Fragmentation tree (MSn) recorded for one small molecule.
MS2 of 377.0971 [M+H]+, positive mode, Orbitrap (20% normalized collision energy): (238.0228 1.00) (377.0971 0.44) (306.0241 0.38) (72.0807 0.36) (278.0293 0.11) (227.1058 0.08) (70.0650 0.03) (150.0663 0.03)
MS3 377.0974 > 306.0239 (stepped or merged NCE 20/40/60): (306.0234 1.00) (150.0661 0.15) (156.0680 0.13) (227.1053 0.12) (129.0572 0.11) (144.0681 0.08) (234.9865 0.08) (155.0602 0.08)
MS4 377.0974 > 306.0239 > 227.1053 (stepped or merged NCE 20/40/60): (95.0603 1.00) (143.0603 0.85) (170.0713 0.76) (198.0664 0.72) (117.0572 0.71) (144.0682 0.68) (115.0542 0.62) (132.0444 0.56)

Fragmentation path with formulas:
C17H22BrN4O+ -(C4H9N)-> C13H13BrN3O+ -(Br)-> C13H13N3O+
1. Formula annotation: C17H21BrN4O
2. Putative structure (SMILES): CCn1cc(NC(=O)C(c2ccc(Br)cc2)N2CCCC2)cn1
